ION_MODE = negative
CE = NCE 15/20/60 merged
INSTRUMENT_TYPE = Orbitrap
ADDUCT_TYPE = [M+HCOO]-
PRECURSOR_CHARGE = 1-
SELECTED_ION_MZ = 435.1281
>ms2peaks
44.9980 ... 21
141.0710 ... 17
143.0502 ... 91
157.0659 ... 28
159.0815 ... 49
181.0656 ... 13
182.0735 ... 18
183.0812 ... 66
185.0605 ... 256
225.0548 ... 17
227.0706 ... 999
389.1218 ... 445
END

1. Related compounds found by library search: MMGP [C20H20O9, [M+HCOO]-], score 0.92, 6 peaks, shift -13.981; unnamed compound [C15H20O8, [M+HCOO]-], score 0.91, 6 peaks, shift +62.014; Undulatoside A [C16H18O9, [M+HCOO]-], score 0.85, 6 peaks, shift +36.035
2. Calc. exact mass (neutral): 390.1315
3. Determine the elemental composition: C20H22O8
4. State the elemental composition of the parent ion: C21H23O10-
5. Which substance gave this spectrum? Resveratrol 3-Glucoside
6. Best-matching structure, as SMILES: OCC1OC(Oc2cc(O)cc(C=Cc3ccc(O)cc3)c2)C(O)C(O)C1O
7. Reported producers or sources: Vitis vinifera, Picea sitchensis, Picea obovata and others
